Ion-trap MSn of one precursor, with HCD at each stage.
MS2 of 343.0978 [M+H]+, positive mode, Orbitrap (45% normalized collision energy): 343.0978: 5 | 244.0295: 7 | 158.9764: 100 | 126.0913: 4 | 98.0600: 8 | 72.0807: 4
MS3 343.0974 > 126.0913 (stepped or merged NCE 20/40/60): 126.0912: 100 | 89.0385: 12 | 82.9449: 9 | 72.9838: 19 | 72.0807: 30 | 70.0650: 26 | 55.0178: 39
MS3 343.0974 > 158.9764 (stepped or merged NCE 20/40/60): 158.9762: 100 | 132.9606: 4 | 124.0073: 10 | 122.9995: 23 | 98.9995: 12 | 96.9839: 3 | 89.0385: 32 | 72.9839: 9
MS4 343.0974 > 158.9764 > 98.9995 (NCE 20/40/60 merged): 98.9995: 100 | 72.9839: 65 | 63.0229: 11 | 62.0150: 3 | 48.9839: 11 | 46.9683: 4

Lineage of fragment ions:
C16H21Cl2N2O2+ -(C9H9Cl2NO)-> C7H12NO+
C16H21Cl2N2O2+ -(C9H16N2O2)-> C7H5Cl2+ -(C2HCl)-> C5H4Cl+
{"formula": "C16H20Cl2N2O2", "smiles": "O=C(C1CN(Cc2ccc(Cl)cc2Cl)CCO1)N1CCCC1"}
